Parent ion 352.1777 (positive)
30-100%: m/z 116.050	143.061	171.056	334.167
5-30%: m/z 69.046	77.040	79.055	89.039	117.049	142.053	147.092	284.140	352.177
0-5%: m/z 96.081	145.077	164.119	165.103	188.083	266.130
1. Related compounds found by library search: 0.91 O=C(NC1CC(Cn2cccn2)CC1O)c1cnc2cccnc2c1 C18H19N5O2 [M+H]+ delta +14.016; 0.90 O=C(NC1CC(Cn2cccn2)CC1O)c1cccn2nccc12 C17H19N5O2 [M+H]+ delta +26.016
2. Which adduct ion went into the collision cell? [M+H]+
3. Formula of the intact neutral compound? C19H21N5O2
4. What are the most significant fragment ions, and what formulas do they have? 334.167 C19H20N5O+; 171.056 C10H7N2O+; 147.092 C9H11N2+; 143.061 C9H7N2+; 116.050 C8H6N+
5. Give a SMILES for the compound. O=C(NC1CC(Cn2cccn2)CC1O)c1cccc(-c2ccn[nH]2)c1
6. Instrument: Bruker timsTOF Pro 2
7. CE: 20/40/60 eV combined
8. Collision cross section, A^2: 188.7
